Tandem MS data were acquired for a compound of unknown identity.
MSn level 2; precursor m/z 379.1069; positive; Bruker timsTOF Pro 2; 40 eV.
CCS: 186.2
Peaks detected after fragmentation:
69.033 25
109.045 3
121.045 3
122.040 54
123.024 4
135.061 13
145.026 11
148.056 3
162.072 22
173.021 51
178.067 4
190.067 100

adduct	[M+H]+
formula	C19H14F4N2O2
smiles	C(F)(F)(F)c1ccc(C(=O)NCCc2coc(-c3ccc(F)cc3)n2)cc1
